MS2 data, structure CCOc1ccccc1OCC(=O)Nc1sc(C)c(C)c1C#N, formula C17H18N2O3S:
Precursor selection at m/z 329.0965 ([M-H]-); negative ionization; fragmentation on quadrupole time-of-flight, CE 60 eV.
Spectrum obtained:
30-100%: m/z 108.022 [C6H4O2-], 109.030 [C6H5O2-]
5-30%: m/z 117.046, 150.027 [C7H6N2S-], 150.033
0-5%: m/z 65.014, 93.036 [C6H5O-], 150.024
Collision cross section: 180.5
